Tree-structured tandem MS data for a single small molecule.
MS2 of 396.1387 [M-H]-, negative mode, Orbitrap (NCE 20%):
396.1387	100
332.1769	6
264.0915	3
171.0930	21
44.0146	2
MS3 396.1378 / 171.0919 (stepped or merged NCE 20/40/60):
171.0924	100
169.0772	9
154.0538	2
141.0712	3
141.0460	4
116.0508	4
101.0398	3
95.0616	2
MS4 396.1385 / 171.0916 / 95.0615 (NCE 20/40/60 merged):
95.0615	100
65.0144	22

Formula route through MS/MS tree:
C21H22N3O3S-, minus C10H11NO3S gives C11H11N2-, minus C6H4 gives C5H7N2-
Formula	C21H23N3O3S
Smiles	CC(=O)c1ccc(S(=O)(=O)NCCn2nc(C)c(-c3ccccc3)c2C)cc1
